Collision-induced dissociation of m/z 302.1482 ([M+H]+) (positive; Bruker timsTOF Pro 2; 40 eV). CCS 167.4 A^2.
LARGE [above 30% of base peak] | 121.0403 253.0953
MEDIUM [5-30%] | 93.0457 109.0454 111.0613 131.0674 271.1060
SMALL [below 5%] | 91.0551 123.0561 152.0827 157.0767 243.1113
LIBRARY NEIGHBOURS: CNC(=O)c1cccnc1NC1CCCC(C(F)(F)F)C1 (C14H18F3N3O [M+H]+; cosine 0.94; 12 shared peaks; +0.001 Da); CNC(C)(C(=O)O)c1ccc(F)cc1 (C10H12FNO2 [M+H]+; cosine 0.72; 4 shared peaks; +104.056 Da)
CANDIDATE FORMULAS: C9H24FN5OS2 (+1.0 ppm), C14H18F3N3O (+2.4 ppm), C8H23N5O5S (-3.5 ppm), C16H19N3O3 (-5.7 ppm), C10H25FN3O2PS (+6.7 ppm); 30 CHNOPSFCl formulas within 10 ppm
FORMULA: C14H18F3N3O
FRAGMENTS: 271.1060 C13H14F3N2O+, 253.0953 C13H12F3N2+, 121.0403 C6H5N2O+
SMILES: CNC(=O)c1cccnc1NC1CCC(C(F)(F)F)CC1
